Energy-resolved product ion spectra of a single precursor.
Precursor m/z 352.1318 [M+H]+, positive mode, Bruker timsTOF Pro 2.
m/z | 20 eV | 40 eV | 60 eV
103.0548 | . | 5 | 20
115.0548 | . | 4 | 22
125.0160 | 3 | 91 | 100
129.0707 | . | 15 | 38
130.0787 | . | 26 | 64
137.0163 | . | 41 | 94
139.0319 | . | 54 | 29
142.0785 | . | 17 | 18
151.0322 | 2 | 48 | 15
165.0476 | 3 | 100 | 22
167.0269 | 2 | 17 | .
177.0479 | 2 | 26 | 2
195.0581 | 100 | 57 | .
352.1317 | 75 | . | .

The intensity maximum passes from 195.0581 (C11H12ClO+) at low energy to 125.0160 (C7H6Cl+) at high energy.
Q: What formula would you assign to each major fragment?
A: 195.0581 C11H12ClO+; 177.0479 C11H10Cl+; 167.0269 C9H8ClO+; 165.0476 C10H10Cl+; 151.0322 C9H8Cl+; 142.0785 C11H10+; 139.0319 C8H8Cl+; 137.0163 C8H6Cl+
Q: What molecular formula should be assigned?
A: C18H22ClNO4
Q: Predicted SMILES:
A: OC(=O)C1(C)CCN(C(=O)C2(c3ccc(Cl)cc3)CCOCC2)C1
